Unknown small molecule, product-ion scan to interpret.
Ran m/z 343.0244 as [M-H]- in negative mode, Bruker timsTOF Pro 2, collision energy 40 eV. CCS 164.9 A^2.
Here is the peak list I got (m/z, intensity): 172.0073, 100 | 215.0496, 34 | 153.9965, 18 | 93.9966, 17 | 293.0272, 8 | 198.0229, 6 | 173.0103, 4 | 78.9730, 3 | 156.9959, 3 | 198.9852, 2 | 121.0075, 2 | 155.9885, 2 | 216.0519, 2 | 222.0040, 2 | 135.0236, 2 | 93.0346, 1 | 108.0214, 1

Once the [M-H]- adduct is accounted for, M = 343.0244 + 1.0073 = 344.0317 Da.
Accurate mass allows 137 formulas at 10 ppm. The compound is C10H14F2N2O5S2 (+1.3 ppm, 4 rings plus double bonds).
Annotated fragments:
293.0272 C9H13N2O5S2-, loss of CF2
215.0496 C8H11N2O3S-, loss of C2H2F2O2S
172.0073 C6H6NO3S-, loss of C4H7F2NO2S
153.9965 C6H4NO2S-, loss of C4H9F2NO3S
93.9966 CH4NO2S-, loss of C9H9F2NO3S
Substructure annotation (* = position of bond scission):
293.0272 *Oc1ccccc1S(=O)(=O)NCCNS(C)(=O)=O
215.0496 *NCCNS(=O)(=O)c1ccccc1O*
172.0073 *NS(=O)(=O)c1ccccc1O*
153.9965 *NS(=O)(=O)c1ccccc1*
What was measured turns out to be CS(=O)(=O)NCCNS(=O)(=O)c1ccccc1OC(F)F, i.e. C10H14F2N2O5S2.
Remember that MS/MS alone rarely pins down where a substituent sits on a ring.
